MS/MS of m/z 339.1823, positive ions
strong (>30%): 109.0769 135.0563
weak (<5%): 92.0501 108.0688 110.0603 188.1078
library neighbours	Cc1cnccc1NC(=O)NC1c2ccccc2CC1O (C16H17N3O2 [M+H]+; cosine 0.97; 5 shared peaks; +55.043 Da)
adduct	[M+H]+
neutral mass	338.1743
candidate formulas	C19H22N4O2 (+2.2 ppm), C11H27ClN8S (-5.2 ppm), C14H22F4N4O (+6.1 ppm), C12H27N4O5P (+9.2 ppm), C24H22N2 (-9.7 ppm); 38 CHNOPSFCl formulas within 10 ppm
formula	C19H22N4O2
groups	lactam, urea, benzene ring, pyridine
smiles	Cc1cc(NC(=O)NCc2ccc(CN3CCCC3=O)cc2)ccn1
instrument	Bruker timsTOF Pro 2
collision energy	40 eV
ccs	178.1
